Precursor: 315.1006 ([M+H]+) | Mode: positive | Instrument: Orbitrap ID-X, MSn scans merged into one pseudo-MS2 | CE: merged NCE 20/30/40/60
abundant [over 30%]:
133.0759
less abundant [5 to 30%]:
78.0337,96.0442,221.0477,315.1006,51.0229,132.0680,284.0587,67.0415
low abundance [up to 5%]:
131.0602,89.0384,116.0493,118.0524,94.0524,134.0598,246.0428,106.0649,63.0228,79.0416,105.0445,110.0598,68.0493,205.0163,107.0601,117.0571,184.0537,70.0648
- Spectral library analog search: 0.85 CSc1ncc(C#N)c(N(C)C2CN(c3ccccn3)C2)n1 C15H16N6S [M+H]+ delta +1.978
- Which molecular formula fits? C16H15ClN4O
- Report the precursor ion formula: C16H16ClN4O+
- Fragment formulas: 221.0477 C11H10ClN2O+, 133.0759 C8H9N2+, 78.0337 C5H4N+
- Assigned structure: CN(c1nc2ccc(Cl)cc2o1)C1CN(c2ccccn2)C1
